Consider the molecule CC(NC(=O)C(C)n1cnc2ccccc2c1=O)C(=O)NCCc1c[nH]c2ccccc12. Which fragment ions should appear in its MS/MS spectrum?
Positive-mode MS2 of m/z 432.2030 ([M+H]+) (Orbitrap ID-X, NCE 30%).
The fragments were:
144.080:118[C10H10N+] 173.071:404[C10H9N2O+] 188.070:38 201.066:999[C11H9N2O2+] 244.108:26[C13H14N3O2+]
